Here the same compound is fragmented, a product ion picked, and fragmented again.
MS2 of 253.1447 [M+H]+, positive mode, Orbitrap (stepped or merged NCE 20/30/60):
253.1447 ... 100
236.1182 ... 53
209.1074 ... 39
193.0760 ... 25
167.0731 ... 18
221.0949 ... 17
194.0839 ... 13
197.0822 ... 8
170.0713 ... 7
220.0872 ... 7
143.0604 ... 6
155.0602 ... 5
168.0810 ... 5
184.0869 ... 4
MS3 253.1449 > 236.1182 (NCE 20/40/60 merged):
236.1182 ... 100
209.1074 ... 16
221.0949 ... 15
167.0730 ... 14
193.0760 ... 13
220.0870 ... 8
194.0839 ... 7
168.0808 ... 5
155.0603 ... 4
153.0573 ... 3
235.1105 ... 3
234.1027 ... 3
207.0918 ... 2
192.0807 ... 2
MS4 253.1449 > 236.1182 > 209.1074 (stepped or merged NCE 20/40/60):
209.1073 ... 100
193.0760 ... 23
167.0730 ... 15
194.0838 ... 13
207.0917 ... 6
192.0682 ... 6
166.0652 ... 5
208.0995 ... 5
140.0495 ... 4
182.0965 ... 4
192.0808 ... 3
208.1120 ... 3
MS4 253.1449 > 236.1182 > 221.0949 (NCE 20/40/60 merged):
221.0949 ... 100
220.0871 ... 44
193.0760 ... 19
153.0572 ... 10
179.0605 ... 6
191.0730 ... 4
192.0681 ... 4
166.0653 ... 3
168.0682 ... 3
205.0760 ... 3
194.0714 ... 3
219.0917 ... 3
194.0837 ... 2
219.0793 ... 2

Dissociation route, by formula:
C15H17N4+ -(H3N)-> C15H14N3+ -(CHN)-> C14H13N2+
C15H17N4+ -(H3N)-> C15H14N3+ -(CH3)-> C14H11N3+
Formula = C15H16N4
Smiles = CC1CCN(c2cccc(-n3cccn3)c2C#N)C1
